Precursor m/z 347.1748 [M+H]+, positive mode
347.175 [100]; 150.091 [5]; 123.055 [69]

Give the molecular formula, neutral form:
C22H22N2O2
Top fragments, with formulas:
150.091 C9H12NO+, 123.055 C6H7N2O+
What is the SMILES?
CCOc1ccc(C(Cc2ccccc2)NC(=O)c2ccncc2)cc1
What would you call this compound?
N-[1-(4-ethoxyphenyl)-2-phenylethyl]isonicotinamide
Instrument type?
Orbitrap ID-X
Which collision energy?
NCE 20%
